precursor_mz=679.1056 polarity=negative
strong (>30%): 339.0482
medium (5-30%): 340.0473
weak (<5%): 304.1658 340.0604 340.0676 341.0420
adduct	[2M-H]-
formula	C14H16N2O4S2
instrument	Bruker timsTOF Pro 2
collision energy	20 eV
ccs	236.9
